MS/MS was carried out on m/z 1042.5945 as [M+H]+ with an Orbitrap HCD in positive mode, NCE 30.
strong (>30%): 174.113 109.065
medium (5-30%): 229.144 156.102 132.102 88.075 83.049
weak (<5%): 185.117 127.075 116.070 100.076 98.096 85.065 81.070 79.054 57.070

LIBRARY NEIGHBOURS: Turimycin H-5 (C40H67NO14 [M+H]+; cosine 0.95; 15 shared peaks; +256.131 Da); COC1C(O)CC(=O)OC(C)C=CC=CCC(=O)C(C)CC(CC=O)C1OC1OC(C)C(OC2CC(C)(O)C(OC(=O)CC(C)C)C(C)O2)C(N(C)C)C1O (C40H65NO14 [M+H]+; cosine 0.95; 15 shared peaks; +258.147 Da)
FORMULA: C53H87NO19
CLASS: Carbohydrates and carbohydrate conjugates
NP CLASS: Polyketides; Macrolides
NAME: Tylvalosin
SMILES: CCC1OC(=O)CC(OC(C)=O)C(C)C(OC2OC(C)C(OC3CC(C)(O)C(OC(=O)CC(C)C)C(C)O3)C(N(C)C)C2O)C(CC=O)CC(C)C(=O)C=CC(C)=CC1COC1OC(C)C(O)C(OC)C1OC
